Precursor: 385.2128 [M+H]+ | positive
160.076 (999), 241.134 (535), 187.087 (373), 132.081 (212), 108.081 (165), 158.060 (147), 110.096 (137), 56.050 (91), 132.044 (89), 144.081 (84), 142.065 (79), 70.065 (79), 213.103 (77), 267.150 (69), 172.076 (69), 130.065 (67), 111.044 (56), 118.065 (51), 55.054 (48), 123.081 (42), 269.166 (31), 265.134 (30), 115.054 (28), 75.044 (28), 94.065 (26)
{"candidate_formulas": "C22H34ClFS (+0.4 ppm), C15H25F5N6 (-1.5 ppm), C22H28N2O4 (+1.6 ppm); 31 CHNOPSFCl formulas within 5 ppm", "formula": "C22H28N2O4", "diagnostic_ions": "70.065 = pyrrolinium (proline/pyrrolidine immonium)", "smiles": "CCC1CN2CCC3(C(=O)Nc4ccccc43)C2CC1C(=COC)C(=O)OC", "instrument": "Orbitrap ID-X", "collision_energy": "60% (normalized)"}
